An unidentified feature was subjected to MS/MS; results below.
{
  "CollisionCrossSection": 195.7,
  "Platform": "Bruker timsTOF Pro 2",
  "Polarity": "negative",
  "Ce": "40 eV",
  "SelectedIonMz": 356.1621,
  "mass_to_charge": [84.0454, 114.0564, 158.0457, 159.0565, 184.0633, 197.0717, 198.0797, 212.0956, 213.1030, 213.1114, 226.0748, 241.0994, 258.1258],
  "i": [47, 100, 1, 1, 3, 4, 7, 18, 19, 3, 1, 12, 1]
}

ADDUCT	[M-H]-
FORMULA	C19H23N3O4
NAME	N-{1-[4-(1,3-dioxaindan-5-yl)-1H-imidazol-2-yl]butyl}oxolane-3-carboxamide
SMILES	CCCC(NC(=O)C1CCOC1)c1nc(-c2ccc3c(c2)OCO3)c[nH]1
